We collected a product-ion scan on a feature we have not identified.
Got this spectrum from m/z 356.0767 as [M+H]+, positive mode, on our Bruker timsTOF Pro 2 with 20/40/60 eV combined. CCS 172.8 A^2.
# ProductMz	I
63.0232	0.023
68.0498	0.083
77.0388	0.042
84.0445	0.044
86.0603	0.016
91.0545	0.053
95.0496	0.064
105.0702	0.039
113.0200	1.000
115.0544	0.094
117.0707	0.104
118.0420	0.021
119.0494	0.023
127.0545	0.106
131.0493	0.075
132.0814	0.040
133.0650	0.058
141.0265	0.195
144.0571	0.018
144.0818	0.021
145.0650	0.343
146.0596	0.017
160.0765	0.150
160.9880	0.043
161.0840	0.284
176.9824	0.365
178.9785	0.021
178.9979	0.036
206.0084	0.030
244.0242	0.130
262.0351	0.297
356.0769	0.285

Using [M+H]+, the arithmetic 356.0767 - 1.0073 gives 355.0694 Da for M.
Of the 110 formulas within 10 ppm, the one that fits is C16H15F2NO4S (+1.2 ppm, RDBE 9).
Product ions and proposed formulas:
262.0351 C10H10F2NO3S+, loss of C6H6O
176.9824 C6H3F2O2S+, loss of C10H13NO2
161.0840 C10H11NO+, loss of C6H5F2O3S
145.0650 C10H9O+, loss of C6H7F2NO3S
113.0200 C6H3F2+, loss of C10H13NO4S
Which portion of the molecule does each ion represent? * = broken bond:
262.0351 *C1CN(S(=O)(=O)c2ccc(F)c(F)c2)CC1O
176.9824 *S(=O)(=O)c1ccc(F)c(F)c1
161.0840 *C1CN(*)CC1Oc1ccccc1
113.0200 *c1ccc(F)c(F)c1
Identified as O=S(=O)(c1ccc(F)c(F)c1)N1CC(O)C(Oc2ccccc2)C1 (molecular formula C16H15F2NO4S).
